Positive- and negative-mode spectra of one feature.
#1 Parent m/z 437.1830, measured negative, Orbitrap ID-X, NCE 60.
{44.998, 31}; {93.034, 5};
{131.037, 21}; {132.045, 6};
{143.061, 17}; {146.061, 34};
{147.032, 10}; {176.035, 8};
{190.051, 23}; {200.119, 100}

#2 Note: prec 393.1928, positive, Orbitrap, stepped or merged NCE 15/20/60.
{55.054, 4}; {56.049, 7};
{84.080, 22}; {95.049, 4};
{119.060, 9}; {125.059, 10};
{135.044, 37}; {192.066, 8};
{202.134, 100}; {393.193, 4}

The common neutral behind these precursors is 392.1848 from 437.1830 as [M+HCOO]-; 392.1855 from 393.1928 as [M+H]+.
Q: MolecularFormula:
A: C22H24N4O3
Q: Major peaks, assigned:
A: from the [M+H]+ precursor, 202.134 C12H16N3+; 192.066 C10H10NO3+; 135.044 C8H7O2+; 119.060 C7H7N2+; 84.080 C5H10N+
Q: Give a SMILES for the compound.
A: COc1cccc(C(=O)NCC(=O)N2CCC(c3c[nH]c4ncccc34)CC2)c1
